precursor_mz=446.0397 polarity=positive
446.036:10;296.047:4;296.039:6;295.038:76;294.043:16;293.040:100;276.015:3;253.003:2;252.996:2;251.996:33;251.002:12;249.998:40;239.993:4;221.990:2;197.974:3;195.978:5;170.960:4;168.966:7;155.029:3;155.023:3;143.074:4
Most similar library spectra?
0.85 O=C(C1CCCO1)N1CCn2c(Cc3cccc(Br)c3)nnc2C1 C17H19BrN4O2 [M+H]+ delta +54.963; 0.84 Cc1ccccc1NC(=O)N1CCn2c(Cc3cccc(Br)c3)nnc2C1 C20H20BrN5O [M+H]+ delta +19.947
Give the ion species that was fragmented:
[M+H]+
Suggest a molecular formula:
C19H17BrClN5O
Give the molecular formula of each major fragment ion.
293.040 C12H14BrN4+; 249.998 C10H9BrN3+; 168.966 C7H6Br+
List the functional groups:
urea; benzene ring; aryl chloride; aryl bromide
In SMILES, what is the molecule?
O=C(Nc1ccc(Cl)cc1)N1CCn2c(Cc3cccc(Br)c3)nnc2C1
MS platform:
Bruker timsTOF Pro 2
Energy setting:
40 eV
CCS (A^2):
201.8
